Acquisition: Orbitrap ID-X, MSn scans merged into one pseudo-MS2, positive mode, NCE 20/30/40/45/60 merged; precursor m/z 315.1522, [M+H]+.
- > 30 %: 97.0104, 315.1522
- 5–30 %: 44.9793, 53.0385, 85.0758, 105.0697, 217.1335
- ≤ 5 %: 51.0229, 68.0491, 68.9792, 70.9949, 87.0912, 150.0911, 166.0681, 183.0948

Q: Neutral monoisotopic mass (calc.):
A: 314.1453
Q: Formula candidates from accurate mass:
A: C8H20F2N8OS (+0.1 ppm), C16H24FO3P (+0.7 ppm), C18H22N2OS (-1.1 ppm); 18 CHNOPSFCl formulas within 5 ppm
Q: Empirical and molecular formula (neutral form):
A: C18H22N2OS
Q: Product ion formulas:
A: 217.1335 C13H17N2O+, 150.0911 C9H12NO+, 105.0697 C8H9+, 97.0104 C5H5S+, 85.0758 C4H9N2+, 53.0385 C4H5+, 51.0229 C4H3+
Q: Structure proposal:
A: Cc1cccc(CC(=O)NC2CCN(Cc3ccsc3)C2)c1
Q: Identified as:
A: 2-(3-methylphenyl)-N-{1-[(thiophen-3-yl)methyl]pyrrolidin-3-yl}acetamide
